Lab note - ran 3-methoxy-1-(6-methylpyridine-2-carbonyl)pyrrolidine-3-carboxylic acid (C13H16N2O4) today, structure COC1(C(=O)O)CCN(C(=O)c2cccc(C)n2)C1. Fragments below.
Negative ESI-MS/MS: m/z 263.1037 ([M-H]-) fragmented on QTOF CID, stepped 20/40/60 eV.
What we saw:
'117.0462','0.03'
'135.0563','0.35'
'187.0879','0.13'
'219.1133','1.00'
'263.1034','0.75'
Ion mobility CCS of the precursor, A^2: 178.8
